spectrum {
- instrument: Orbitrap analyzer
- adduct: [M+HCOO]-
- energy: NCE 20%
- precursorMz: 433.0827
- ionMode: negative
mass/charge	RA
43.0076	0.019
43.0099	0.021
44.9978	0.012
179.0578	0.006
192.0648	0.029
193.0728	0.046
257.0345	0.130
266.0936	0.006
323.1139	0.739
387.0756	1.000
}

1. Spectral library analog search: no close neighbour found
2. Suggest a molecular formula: C17H16N4O5S
3. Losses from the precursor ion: CH2O2 (formic acid from the adduct) to 387.0756
4. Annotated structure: Cn1c(=O)c2c(nc(S(C)(=O)=O)n2C)n(CC#Cc2cccc(O)c2)c1=O
